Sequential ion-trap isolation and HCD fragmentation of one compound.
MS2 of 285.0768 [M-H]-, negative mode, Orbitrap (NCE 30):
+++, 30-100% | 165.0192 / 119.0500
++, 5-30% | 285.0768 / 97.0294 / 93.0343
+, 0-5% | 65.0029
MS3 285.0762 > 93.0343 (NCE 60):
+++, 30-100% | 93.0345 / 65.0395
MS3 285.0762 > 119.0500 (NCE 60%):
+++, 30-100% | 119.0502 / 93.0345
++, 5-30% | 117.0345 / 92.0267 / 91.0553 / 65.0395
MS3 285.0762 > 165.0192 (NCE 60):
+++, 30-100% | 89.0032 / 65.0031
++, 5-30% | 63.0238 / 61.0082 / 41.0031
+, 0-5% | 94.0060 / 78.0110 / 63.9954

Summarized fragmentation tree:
C16H13O5- -(C10H8O4)-> C6H5O-
C16H13O5- -(C8H6O4)-> C8H7O-
C16H13O5- -(C8H8O)-> C8H5O4-
Formula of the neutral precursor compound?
C16H14O5
Predicted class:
O-methylated flavonoids
Natural-product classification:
Shikimates and Phenylpropanoids > Flavonoids > Flavanones
Structure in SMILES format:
COc1cc(O)c2c(c1)OC(c1ccc(O)cc1)CC2=O
Best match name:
Sakuranetin
Which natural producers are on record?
Piper crassinervium, Populus tremuloides, Artemisia campestris, Dodonaea viscosa, among others
